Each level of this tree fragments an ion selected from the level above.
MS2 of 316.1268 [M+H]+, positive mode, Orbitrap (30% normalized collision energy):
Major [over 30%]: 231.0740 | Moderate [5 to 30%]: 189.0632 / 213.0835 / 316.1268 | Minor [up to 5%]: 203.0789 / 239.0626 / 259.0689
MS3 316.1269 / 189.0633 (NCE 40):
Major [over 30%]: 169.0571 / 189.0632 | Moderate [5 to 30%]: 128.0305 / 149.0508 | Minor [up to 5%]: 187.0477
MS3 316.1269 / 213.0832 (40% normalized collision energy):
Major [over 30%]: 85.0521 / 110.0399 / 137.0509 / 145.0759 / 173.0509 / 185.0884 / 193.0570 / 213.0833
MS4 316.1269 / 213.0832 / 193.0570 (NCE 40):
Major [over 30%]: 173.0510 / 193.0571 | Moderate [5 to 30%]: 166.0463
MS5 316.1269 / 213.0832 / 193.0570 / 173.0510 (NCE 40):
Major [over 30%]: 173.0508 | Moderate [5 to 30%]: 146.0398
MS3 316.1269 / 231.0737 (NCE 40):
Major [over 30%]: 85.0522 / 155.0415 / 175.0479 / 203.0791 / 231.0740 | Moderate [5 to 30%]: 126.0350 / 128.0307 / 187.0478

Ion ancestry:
C14H17F3N3O2+, minus C6H9NO2 gives C8H8F3N2+
C14H17F3N3O2+, minus C4H6FNO gives C10H11F2N2O+, minus H4O gives C10H7F2N2+, minus FH gives C10H6FN2+
C14H17F3N3O2+, minus C4H7NO gives C10H10F3N2O+
Formula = C14H16F3N3O2
Smiles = O=C(NC1CC1)C1CN(c2ncccc2C(F)(F)F)CCO1
Name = N-cyclopropyl-4-[3-(trifluoromethyl)pyridin-2-yl]morpholine-2-carboxamide
